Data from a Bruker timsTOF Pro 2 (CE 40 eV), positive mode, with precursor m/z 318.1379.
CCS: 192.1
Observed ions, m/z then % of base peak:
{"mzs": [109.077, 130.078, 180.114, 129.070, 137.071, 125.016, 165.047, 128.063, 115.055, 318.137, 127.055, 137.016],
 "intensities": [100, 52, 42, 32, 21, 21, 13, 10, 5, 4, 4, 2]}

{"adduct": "[M+H]+", "precursor_ion": "C17H21ClN3O+", "fragments": "180.114 C9H14N3O+; 130.078 C10H10+; 109.077 C6H9N2+", "diagnostic_ions": "125.016 = chlorobenzyl", "formula": "C17H20ClN3O", "smiles": "Cc1nn(C)cc1CC(=O)NC1CC(c2ccc(Cl)cc2)C1"}
